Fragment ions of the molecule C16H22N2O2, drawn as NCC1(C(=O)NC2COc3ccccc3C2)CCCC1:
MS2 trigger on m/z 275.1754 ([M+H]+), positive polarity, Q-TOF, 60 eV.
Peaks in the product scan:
#m/z	Relative intensity	Ion
133.065	20	C9H9O+
131.048	2	C9H7O+
115.054	3	C9H7+
107.049	6	C7H7O+
105.070	100	C8H9+
103.054	26	C8H7+
98.097	4	C6H12N+
91.054	4	C7H7+
81.069	14	C6H9+
79.054	39	C6H7+
77.038	34	C6H5+
69.069	20	C5H9+
Ion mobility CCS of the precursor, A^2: 166.3
